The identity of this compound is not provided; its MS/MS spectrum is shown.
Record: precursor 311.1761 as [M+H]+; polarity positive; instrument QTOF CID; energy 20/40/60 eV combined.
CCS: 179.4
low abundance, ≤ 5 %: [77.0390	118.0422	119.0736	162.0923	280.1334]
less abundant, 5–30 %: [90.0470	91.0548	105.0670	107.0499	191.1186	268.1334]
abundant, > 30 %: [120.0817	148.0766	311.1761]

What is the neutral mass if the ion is [M+H]+? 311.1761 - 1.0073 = 310.1688 Da.
Formula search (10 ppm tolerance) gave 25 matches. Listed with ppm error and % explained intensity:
C16H23FN2O3 -1.4 ppm, 97%
C19H22N2O2 +2.2 ppm, 100%
C14H23ClN6 +5.0 ppm, 98%
C12H19FN8O +7.2 ppm, 98%
Given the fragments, C19H22N2O2 is the most plausible formula (+2.2 ppm; RDBE 10).
My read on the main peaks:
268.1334 C17H18NO2+, loss of C2H5N
191.1186 C11H15N2O+, loss of C8H8O
148.0766 C9H10NO+, loss of C10H13NO
120.0817 C8H10N+, loss of C11H13NO2
118.0422 C8H6O+, loss of C11H17N2O
107.0499 C7H7O+, loss of C12H16N2O
91.0548 C7H7+, loss of C12H16N2O2; benzyl/tropylium
90.0470 C7H6+, loss of C12H17N2O2
77.0390 C6H5+, loss of C13H18N2O2; phenyl
Bond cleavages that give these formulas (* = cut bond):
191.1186 *CCN(*)Cc1ccc(C(=O)NC)cc1
148.0766 *Cc1ccc(C(=O)NC)cc1
118.0422 *Cc1ccc(C(*)=O)cc1
107.0499 *C(=O)c1ccc(*)cc1
So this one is N-methyl-4-[(3-phenylmorpholin-4-yl)methyl]benzamide, C19H22N2O2, with SMILES CNC(=O)c1ccc(CN2CCOCC2c2ccccc2)cc1.
